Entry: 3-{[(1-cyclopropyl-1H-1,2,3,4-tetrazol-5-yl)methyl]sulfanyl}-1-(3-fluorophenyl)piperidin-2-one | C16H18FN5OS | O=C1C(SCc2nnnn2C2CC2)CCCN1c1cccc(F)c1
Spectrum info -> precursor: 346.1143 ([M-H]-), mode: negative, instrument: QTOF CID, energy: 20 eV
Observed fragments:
LOW (0-5%): m/z 123.0672 [C5H7N4-]
MID (5-30%): m/z 223.0474	113.0184
HIGH (30-100%): m/z 346.1145 [C16H17FN5OS-]	222.0398 [C11H9FNOS-]
Collision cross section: 179.4
